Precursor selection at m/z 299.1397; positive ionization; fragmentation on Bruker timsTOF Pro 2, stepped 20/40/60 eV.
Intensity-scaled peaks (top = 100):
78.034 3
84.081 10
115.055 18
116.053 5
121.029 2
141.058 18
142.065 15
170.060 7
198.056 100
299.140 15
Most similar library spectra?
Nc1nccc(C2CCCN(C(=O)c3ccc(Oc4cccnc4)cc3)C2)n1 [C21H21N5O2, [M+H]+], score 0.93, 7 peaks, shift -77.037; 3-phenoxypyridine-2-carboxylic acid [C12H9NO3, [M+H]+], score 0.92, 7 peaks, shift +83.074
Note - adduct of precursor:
[M+H]+
Formula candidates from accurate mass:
C17H18N2O3 (+2.3 ppm), C11H19N6O2P (+5.7 ppm), C10H15FN8O2 (+7.5 ppm), C14H22N2O3S (-9.0 ppm); 33 CHNOPSFCl formulas within 10 ppm
What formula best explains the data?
C17H18N2O3
Structure, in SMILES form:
O=C(c1ccc(Oc2cccnc2)cc1)N1CCCC1CO
